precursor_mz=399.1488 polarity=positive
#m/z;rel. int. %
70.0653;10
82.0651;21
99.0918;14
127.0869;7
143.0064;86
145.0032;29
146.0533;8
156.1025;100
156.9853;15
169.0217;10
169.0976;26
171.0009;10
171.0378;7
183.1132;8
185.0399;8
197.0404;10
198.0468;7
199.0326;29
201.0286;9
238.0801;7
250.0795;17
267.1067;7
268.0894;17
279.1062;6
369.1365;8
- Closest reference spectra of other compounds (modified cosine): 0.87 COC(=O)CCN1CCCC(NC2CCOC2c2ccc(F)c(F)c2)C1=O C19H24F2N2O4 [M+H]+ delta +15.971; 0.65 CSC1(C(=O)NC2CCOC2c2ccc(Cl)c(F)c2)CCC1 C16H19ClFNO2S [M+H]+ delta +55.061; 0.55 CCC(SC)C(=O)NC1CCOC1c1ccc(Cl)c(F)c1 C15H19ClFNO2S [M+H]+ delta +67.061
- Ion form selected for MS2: [M+H]+
- State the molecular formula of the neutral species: C19H24ClFN2O4
- Which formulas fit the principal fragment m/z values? 199.0326 C10H9ClFO+, 156.1025 C8H14NO2+, 143.0064 C7H5ClF+
- Structural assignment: COC(=O)CCN1CCCC(NC2CCOC2c2ccc(Cl)c(F)c2)C1=O
- Any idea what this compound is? rac-methyl 3-(3-{[(2R,3S)-2-(4-chloro-3-fluorophenyl)oxolan-3-yl]amino}-2-oxopiperidin-1-yl)propanoate
- Instrument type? Bruker timsTOF Pro 2
- Collision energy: 40 eV
- CCS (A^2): 190.7
